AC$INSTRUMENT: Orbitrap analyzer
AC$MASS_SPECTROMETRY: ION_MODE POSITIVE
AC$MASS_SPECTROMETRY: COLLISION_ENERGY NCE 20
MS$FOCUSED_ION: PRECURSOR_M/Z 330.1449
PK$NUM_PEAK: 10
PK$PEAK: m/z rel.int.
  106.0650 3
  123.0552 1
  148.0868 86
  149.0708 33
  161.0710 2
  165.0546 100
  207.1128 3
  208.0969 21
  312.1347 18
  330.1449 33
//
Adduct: [M+H]+
Formula: C17H19N3O4
Neutral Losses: H2O (water) to 312.1347
Groups: amide; methoxy; benzene ring; pyridine
Smiles: COc1cc(OC)cc(C(=O)NCCNC(=O)c2ccccn2)c1
